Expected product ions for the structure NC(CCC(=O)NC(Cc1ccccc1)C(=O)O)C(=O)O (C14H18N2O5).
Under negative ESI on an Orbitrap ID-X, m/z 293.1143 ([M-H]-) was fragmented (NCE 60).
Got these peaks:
DOMINANT (> 30 %) at m/z 72.0087; 128.0345; 147.0447.
INTERMEDIATE (5–30 %) at m/z 41.9982; 91.0550; 164.0713.
